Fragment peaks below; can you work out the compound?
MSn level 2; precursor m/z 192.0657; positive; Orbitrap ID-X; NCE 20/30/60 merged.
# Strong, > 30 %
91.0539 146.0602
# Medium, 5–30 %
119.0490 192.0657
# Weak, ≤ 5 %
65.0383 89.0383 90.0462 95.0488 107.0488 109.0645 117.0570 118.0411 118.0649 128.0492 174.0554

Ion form [M+H]+; neutral M computed as 192.0657 - 1.0073 = 191.0584.
With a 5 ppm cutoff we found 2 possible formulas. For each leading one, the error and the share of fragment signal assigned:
C10H9NO3 +0.9 ppm, 100%
C8H11F2NS +2.1 ppm, 29%
Peak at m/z 146.0602: consistent with C9H8NO+ from C10H9NO3, impossible for C8H11F2NS.
We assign C10H9NO3, which fits the MS/MS peaks best (+0.9 ppm; RDBE = 7).
Reading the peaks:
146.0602 C9H8NO+, loss of formic acid (or H2O + CO) (CH2O2)
119.0490 C8H7O+, loss of C2H3NO2
118.0649 C8H8N+, loss of C2H2O3
117.0570 C8H7N+, loss of C2H3O3
91.0539 C7H7+, loss of C3H3NO3; benzyl/tropylium
Fragment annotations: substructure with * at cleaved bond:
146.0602 *CN1Cc2ccccc2C1=O
119.0490 *Cc1ccccc1C(*)=O
91.0539 *Cc1ccccc1*
Compound: O=C(O)CN1Cc2ccccc2C1=O; Formula: C10H9NO3
